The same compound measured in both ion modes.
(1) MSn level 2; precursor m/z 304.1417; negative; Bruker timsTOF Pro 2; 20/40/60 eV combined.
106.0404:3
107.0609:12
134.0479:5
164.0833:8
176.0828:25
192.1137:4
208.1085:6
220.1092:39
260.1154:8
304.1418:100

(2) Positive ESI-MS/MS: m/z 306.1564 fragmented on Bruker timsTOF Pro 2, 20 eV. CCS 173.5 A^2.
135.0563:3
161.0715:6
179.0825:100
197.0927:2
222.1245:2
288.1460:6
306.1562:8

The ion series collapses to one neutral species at 305.1490 from 304.1417 as [M-H]-; 305.1491 from 306.1564 as [M+H]+.
Best-fit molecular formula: C14H19N5O3. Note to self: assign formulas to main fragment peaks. from the [M-H]- precursor, 260.1154 C12H14N5O2-; 220.1092 C11H14N3O2-; 176.0828 C9H10N3O-; 164.0833 C8H10N3O-; 107.0609 C6H7N2-. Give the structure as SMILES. Cc1noc(CN(C)C(=O)c2n[nH]c3c2CC(C)OC3C)n1.
